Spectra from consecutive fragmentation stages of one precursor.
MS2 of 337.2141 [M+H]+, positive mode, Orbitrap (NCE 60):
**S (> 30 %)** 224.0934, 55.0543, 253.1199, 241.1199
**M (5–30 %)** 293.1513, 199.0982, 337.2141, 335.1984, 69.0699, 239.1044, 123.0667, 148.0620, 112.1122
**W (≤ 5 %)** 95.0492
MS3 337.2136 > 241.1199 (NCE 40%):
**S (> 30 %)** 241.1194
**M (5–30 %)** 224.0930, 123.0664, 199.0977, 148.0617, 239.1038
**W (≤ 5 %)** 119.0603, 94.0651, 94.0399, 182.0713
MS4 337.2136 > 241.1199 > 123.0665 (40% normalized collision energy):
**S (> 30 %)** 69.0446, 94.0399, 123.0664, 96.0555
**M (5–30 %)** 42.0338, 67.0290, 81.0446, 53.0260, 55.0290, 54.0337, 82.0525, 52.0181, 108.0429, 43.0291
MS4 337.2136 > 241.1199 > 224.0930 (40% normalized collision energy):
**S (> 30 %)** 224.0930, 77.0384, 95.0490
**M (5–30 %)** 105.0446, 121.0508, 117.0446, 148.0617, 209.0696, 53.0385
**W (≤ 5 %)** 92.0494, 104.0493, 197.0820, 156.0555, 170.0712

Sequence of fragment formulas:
C19H25N6+ -(C7H12)-> C12H13N6+ -(H3N)-> C12H10N5+
{"formula": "C19H24N6", "smiles": "CC1CC(C)CN(c2nc(Nc3ccccc3)c3cnn(C)c3n2)C1", "name": "6-(3,5-dimethylpiperidin-1-yl)-1-methyl-N-phenyl-1H-pyrazolo(3,4-d)pyrimidin-4-amine"}
